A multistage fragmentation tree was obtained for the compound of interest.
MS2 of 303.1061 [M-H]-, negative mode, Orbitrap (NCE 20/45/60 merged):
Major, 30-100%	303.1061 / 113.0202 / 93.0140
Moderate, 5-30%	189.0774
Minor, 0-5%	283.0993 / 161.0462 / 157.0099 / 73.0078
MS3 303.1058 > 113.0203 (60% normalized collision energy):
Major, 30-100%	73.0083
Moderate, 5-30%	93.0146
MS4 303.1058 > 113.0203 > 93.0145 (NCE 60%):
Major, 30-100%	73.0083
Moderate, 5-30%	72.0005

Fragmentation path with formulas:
C15H13F2N4O- -(C9H10N4O)-> C6H3F2- -(FH)-> C6H2F-
Formula: C15H14F2N4O
Smiles: Fc1cc(F)cc(C(=O)Nc2cnc(N3CCCC3)nc2)c1
Name: 3,5-DIFLUORO-N-[2-(PYRROLIDIN-1-YL)PYRIMIDIN-5-YL]BENZAMIDE
